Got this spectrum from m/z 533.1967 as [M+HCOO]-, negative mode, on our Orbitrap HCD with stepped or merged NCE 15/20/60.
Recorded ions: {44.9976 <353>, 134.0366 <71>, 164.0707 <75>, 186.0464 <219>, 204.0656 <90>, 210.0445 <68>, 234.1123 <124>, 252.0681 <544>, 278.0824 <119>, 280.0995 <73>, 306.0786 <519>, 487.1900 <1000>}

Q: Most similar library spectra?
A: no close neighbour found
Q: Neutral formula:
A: C26H25FN6O3
Q: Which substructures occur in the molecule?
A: amide, methoxy, benzene ring, pyrazole, aryl fluoride
Q: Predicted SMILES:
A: n1c(-c2ccc(F)cc2)cc2c3nnc(CCC(=O)NC(C)c4ccc(OC)c(OC)c4)n3ccn12
